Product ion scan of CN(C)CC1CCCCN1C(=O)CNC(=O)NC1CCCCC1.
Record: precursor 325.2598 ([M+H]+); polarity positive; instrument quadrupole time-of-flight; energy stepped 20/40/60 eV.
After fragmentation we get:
strong (>30%): 98.0966 126.0918 155.1185 181.0978 200.1765 226.1555 280.2023 325.2601
medium (5-30%): 143.1548
CCS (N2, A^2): 180.7
